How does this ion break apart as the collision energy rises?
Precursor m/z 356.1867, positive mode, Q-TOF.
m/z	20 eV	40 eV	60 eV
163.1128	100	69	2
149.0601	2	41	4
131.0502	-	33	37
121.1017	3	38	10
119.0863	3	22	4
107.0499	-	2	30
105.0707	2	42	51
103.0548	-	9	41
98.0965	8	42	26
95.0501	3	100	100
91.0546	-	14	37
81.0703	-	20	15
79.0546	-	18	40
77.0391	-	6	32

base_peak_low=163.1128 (C11H15O+); base_peak_high=95.0501 (C6H7O+)
Question: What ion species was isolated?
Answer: [M+H]+
Question: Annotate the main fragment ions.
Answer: 163.1128 C11H15O+; 149.0601 C9H9O2+; 131.0502 C9H7O+; 121.1017 C9H13+; 119.0863 C9H11+; 107.0499 C7H7O+; 105.0707 C8H9+; 103.0548 C8H7+
Question: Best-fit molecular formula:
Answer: C21H25NO4
Question: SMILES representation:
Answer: Cc1ccc(C2CCCCCN2C(=O)CCc2ccc(C(=O)O)cc2)o1
Question: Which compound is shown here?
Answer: 4-{3-[2-(5-methylfuran-2-yl)azepan-1-yl]-3-oxopropyl}benzoic acid
